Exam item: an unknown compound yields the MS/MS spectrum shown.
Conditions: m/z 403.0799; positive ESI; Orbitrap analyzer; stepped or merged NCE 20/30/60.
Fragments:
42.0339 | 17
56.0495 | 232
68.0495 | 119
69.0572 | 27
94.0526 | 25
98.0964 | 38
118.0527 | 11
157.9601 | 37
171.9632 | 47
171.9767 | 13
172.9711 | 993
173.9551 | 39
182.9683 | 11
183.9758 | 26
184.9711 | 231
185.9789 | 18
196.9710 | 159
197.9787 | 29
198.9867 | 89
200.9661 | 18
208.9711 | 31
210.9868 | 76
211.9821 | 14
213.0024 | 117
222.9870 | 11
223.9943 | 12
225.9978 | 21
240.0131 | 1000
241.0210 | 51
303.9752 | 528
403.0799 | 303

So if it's [M+H]+, the molecule itself is 403.0799 - 1.0073 = 402.0726 Da.
The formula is C15H23BrN4O2S (+0.3 ppm, RDBE 6).
The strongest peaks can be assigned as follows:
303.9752 C9H11BrN3O2S+, loss of C6H13N
240.0131 C9H11BrN3+, loss of C6H13NO2S
196.9710 C7H6BrN2+, loss of C8H18N2O2S
184.9711 C6H6BrN2+, loss of C9H18N2O2S
172.9711 C5H6BrN2+, loss of C10H18N2O2S
68.0495 C4H6N+, loss of C11H18BrN3O2S
56.0495 C3H6N+, loss of C12H18BrN3O2S
Rough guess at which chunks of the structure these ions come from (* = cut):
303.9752 *S(=O)(=O)N1CCN(c2ccc(Br)cn2)CC1
240.0131 *N1CCN(c2ccc(Br)cn2)CC1
172.9711 *N(*)c1ccc(Br)cn1
Top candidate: 1-(5-bromopyridin-2-yl)-4-[(4-methylpiperidin-1-yl)sulfonyl]piperazine, C15H23BrN4O2S, SMILES CC1CCN(S(=O)(=O)N2CCN(c3ccc(Br)cn3)CC2)CC1
